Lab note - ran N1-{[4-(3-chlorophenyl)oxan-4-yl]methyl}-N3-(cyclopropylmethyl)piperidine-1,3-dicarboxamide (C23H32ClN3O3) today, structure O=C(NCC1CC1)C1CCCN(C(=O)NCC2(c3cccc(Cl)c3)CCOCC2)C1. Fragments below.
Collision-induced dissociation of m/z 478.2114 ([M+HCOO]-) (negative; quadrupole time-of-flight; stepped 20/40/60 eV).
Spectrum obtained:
- 112.076 0.057 <C6H10NO->
- 181.135 0.904 <C10H17N2O->
- 195.059 0.036 <C11H12ClO->
- 432.207 1.000 <C23H31ClN3O3->
- 478.212 0.173
